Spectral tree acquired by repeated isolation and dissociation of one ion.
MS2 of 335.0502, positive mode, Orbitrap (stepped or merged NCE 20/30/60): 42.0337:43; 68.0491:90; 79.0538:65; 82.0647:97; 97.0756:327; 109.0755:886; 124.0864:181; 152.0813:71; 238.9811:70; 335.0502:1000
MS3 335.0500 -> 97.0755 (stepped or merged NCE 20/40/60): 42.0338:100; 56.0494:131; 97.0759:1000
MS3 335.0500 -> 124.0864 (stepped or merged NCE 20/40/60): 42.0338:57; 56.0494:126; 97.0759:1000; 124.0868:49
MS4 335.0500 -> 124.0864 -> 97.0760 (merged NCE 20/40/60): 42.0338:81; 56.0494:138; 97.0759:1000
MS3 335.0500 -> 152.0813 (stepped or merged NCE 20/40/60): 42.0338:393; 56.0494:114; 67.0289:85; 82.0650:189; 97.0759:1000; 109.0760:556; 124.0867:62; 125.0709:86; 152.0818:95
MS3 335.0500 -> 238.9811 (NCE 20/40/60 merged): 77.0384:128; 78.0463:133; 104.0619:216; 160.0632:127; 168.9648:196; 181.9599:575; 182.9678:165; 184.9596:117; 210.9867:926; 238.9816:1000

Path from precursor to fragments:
C14H16BrN4O+ -(C9H7BrN2O)-> C5H9N2+
C14H16BrN4O+ -(C8H6BrNO)-> C6H10N3+ -(CHN)-> C5H9N2+
C14H16BrN4O+ -(C7H6BrN)-> C7H10N3O+
C14H16BrN4O+ -(C5H8N2)-> C9H8BrN2O+
ADDUCT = [M+H]+
FORMULA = C14H15BrN4O
SMILES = Cc1cc(C)n(CC(=O)NN=Cc2cccc(Br)c2)n1
